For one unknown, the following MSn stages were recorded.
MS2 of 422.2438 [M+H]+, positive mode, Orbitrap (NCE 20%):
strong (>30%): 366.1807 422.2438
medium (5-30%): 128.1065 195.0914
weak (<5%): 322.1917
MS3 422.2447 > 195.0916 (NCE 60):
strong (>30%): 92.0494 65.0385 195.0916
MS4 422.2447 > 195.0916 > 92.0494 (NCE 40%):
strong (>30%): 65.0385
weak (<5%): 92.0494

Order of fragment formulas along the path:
C25H32N3O3+ -(C12H21NO3)-> C13H11N2+ -(C7H5N)-> C6H6N+
Formula	C25H31N3O3
Smiles	CC(C)(C)OC(=O)N1CCC(C(CO)n2c(-c3ccccc3)nc3ccccc32)CC1
